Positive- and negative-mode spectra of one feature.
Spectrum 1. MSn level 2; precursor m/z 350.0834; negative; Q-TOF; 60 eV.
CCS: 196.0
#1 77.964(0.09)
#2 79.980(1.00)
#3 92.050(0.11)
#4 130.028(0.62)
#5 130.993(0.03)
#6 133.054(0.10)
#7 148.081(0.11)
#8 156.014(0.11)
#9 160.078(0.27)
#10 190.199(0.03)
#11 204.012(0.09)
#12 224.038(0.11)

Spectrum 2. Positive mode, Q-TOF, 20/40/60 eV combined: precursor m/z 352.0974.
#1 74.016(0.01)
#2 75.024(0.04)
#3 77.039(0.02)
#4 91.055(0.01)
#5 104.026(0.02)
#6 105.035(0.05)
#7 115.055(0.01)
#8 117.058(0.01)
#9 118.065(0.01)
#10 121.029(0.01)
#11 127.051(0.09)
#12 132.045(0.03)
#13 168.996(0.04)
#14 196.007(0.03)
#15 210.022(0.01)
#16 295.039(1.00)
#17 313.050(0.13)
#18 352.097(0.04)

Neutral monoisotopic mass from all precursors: 351.0907 from 350.0834 as [M-H]-; 351.0901 from 352.0974 as [M+H]+.
Formula: C15H17N3O5S
Fragments: from the [M+H]+ precursor, 295.039 C12H11N2O5S+; 168.996 C7H5O3S+; 127.051 C5H7N2O2+; 105.035 C7H5O+; 75.024 C6H3+
Smiles: CN1C(=O)CC(NS(=O)(=O)c2cccc(C(=O)NC3CC3)c2)C1=O
Name: N-cyclopropyl-3-[(1-methyl-2,5-dioxopyrrolidin-3-yl)sulfamoyl]benzamide
